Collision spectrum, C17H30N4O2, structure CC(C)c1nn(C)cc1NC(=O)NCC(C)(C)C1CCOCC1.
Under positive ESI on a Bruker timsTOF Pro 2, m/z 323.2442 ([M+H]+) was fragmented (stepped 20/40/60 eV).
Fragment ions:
mz_values: [81.0466, 96.0568, 98.0726, 109.0769, 123.0927, 123.1174, 124.0515, 140.1192, 158.1547, 166.0985, 323.2449]
intensity_values: [3, 2, 3, 3, 3, 2, 48, 41, 8, 77, 100]
